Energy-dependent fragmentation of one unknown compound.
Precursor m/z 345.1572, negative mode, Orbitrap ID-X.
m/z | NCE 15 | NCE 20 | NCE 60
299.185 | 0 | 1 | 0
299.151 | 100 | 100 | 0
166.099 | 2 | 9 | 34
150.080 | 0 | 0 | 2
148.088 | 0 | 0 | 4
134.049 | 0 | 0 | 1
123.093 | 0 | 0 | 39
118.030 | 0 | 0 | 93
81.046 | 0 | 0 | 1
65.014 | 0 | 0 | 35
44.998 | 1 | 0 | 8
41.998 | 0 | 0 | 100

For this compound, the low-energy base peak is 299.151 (C16H19N4O2-) and the high-energy base peak is 41.998 (CNO-).
{"adduct": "[M+HCOO]-", "fragments": "299.151 C16H19N4O2-, 166.099 C8H12N3O-, 123.093 C7H11N2-, 118.030 C7H4NO-, 65.014 C3HN2-, 41.998 CNO-", "formula": "C16H20N4O2", "smiles": "c1cc(OC)ccc1C=NNC(=O)c1cc(C(C)(C)C)[nH]n1"}
